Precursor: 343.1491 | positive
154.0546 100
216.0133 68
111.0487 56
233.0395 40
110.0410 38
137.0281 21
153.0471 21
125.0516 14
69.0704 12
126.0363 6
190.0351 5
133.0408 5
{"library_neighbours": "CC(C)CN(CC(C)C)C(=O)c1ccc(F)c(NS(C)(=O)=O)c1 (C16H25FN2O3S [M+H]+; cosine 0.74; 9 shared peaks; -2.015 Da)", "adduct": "[M+H]+", "formula": "C16H23FN2O3S", "fragments": "216.0133 C8H7FNO3S+, 126.0363 C6H8NS+, 125.0516 C6H6FN2+, 110.0410 C6H5FN+, 69.0704 C5H9+", "groups": "amide; aniline nitrogen; sulfonamide; benzene ring; aryl fluoride", "name": "4-fluoro-3-methanesulfonamido-N-(1-methylcycloheptyl)benzamide", "smiles": "CC1(NC(=O)c2ccc(F)c(NS(C)(=O)=O)c2)CCCCCC1", "instrument": "Bruker timsTOF Pro 2", "collision_energy": "40 eV", "ccs": "181.9"}
